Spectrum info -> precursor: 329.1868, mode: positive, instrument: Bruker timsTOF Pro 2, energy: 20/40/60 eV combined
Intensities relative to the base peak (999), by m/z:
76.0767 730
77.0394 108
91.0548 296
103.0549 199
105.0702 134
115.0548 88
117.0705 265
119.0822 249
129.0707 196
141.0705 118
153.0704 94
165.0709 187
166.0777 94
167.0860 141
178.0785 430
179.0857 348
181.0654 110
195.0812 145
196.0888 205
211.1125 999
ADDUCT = [M+H]+
CANDIDATE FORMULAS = C12H24N8OS (+0.4 ppm), C19H24N2O3 (+2.5 ppm), C14H24F4N2O2 (+6.5 ppm); 39 CHNOPSFCl formulas within 10 ppm
FORMULA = C19H24N2O3
GROUPS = alcohol; methoxy; urea; benzene ring
NAME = 3-[(2R)-2-hydroxypropyl]-1-[2-(3-methoxyphenyl)-1-phenylethyl]urea
SMILES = COc1cccc(CC(NC(=O)NCC(C)O)c2ccccc2)c1
